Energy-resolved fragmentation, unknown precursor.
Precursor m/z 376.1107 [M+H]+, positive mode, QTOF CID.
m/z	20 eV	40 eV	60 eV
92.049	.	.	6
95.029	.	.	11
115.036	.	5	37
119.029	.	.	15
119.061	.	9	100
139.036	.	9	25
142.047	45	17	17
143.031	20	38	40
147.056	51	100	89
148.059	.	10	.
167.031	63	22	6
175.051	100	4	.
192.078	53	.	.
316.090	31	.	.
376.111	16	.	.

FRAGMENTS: 316.090 C16H12F2N3O2+; 167.031 C9H5F2O+; 142.047 C7H6F2N+; 139.036 C8H5F2+; 119.061 C7H7N2+; 119.029 C8H4F+; 115.036 C6H5F2+; 95.029 C6H4F+
FORMULA: C18H15F2N3O4
SMILES: O=C(O)CC(NC(=O)Cn1c(=O)[nH]c2ccccc21)c1ccc(F)cc1F
